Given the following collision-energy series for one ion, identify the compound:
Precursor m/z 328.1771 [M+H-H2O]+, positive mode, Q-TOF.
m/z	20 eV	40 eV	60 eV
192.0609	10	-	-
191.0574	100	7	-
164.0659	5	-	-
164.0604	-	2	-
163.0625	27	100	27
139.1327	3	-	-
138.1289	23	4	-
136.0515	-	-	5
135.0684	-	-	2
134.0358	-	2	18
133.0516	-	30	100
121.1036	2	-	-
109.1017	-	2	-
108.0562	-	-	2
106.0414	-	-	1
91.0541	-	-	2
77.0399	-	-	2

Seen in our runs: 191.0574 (C8H7N4O2+) tops the low-energy scan, 133.0516 (C6H5N4+) tops the high-energy scan.
Fragments	191.0574 C8H7N4O2+; 163.0625 C7H7N4O+; 138.1289 C9H16N+; 134.0358 C6H4N3O+; 133.0516 C6H5N4+
Formula	C17H23N5O3
Smiles	Cn1ncc2c(=O)n(CC(=O)N3CCC(O)(C4CCC4)CC3)cnc21
